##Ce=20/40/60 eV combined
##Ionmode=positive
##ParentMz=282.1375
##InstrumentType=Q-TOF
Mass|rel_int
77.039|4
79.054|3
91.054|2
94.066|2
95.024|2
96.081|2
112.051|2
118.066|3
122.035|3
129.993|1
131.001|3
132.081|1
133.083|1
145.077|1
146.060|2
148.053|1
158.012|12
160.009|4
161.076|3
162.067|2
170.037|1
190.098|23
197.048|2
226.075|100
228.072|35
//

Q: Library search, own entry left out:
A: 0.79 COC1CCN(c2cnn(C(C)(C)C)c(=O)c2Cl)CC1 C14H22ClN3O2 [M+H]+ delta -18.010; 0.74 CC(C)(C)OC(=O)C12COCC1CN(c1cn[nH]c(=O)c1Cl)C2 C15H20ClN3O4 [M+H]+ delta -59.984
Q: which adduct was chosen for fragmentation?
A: [M+H]+
Q: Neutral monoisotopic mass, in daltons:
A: 281.1295
Q: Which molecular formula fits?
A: C14H20ClN3O
Q: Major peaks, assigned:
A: 226.075 C10H13ClN3O+; 190.098 C10H12N3O+; 158.012 C5H5ClN3O+
Q: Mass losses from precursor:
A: C4H8 (butene) to 226.075
Q: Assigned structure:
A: n1cc(N2CCC(=C)CC2)c(Cl)c(=O)n1C(C)(C)C
